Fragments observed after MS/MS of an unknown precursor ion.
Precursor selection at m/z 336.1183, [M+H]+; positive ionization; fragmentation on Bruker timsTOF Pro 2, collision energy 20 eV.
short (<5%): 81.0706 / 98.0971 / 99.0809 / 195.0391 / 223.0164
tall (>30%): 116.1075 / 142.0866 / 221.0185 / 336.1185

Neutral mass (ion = [M+H]+): 336.1183 - 1.0073 = 335.1110 Da.
formula_candidates=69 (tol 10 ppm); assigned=C16H18FN3O2S; error=+1.9 ppm; rdbe=9
The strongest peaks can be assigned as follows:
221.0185 C10H6FN2OS+, loss of C6H13NO
195.0391 C9H8FN2S+, loss of C7H11NO2
142.0866 C7H12NO2+, loss of C9H7FN2S
116.1075 C6H14NO+, loss of C10H5FN2OS
98.0971 C6H12N+, loss of C10H7FN2O2S
Fragmentation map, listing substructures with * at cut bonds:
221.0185 *C(=O)Nc1ncc(-c2ccccc2F)s1
195.0391 *Nc1ncc(-c2ccccc2F)s1
142.0866 *C(=O)N1CCC(CO)CC1
116.1075 *N1CCC(CO)CC1
Here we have N-[5-(2-fluorophenyl)-1,3-thiazol-2-yl]-4-(hydroxymethyl)piperidine-1-carboxamide, C16H18FN3O2S, whose SMILES is O=C(Nc1ncc(-c2ccccc2F)s1)N1CCC(CO)CC1.
